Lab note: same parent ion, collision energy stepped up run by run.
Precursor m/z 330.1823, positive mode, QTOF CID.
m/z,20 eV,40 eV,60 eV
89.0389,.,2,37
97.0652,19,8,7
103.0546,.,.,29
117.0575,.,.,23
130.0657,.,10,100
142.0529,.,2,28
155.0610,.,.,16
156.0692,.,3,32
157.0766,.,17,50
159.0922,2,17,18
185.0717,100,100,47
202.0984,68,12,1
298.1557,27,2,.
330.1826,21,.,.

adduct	[M+H]+
formula	C18H23N3O3
smiles	O=C(NC1(COC)CCOCC1)c1ccc(-n2cccn2)c(C)c1
name	N-[4-(methoxymethyl)oxan-4-yl]-3-methyl-4-(1H-pyrazol-1-yl)benzamide
